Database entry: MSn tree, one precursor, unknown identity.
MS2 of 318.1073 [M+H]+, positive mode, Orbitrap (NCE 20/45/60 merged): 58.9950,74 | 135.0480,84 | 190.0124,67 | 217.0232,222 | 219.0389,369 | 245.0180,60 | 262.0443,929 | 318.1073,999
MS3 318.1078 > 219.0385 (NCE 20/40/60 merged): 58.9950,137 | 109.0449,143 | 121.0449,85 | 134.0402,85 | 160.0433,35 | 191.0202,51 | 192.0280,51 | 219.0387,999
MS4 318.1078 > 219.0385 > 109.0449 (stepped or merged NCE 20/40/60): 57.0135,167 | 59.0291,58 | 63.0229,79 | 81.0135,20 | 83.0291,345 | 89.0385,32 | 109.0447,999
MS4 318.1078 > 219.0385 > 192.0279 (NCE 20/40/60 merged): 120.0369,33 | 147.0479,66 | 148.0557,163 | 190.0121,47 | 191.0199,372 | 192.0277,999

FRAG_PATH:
C16H17FN3OS+ -(C5H9NO)-> C11H8FN2S+ -(CHN)-> C10H7FNS+
Formula	C16H16FN3OS
Smiles	n1c(-c2ccc(F)cc2)cn2c(C(=O)NC(C)(C)C)csc12
